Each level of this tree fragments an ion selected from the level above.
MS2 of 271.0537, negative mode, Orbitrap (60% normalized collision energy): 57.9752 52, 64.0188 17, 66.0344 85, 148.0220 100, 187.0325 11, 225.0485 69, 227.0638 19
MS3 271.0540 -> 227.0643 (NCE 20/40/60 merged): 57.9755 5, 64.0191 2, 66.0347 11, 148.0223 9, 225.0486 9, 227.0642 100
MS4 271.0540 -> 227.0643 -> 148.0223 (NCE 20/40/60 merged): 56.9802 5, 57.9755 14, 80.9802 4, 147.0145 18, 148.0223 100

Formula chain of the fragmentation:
C14H11N2O2S- -(CO2)-> C13H11N2S- -(C5H5N)-> C8H6NS-
adduct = [M-H]-
formula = C14H12N2O2S
smiles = Cc1cc(C)c2c(-n3cccc3)c(C(=O)O)sc2n1
name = 4,6-dimethyl-3-(1H-pyrrol-1-yl)thieno[2,3-b]pyridine-2-carboxylic acid
